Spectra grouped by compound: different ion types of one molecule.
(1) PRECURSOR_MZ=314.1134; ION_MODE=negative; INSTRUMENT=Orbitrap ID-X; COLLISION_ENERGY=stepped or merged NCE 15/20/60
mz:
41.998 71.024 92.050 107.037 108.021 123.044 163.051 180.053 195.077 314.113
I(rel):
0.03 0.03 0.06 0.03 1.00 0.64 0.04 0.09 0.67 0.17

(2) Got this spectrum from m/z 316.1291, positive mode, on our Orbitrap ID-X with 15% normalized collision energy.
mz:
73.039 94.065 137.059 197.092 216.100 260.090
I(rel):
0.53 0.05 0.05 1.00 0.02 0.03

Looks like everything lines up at 315.1207 from 314.1134 as [M-H]-; 315.1218 from 316.1291 as [M+H]+ neutral.
formula	C16H17N3O4
fragments	from the [M+H]+ precursor, 197.092 C9H13N2O3+; 137.059 C8H9O2+; 94.065 C6H8N+; 73.039 C2H5N2O+
smiles	COc1ccccc1OCC(=O)NNC(=O)Nc1ccccc1
